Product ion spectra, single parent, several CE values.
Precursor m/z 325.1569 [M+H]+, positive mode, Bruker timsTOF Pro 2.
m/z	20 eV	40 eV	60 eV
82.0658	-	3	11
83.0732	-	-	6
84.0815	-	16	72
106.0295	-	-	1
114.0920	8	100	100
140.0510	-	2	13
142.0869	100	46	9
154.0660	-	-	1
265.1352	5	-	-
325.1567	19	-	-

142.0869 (C7H12NO2+) is most intense at low collision energy but is overtaken by 114.0920 (C6H12NO+) at high collision energy.
From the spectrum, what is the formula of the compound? C16H21FN2O4
Proposed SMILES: COC(=O)C1CCCN1CCC(=O)Nc1ccc(OC)c(F)c1
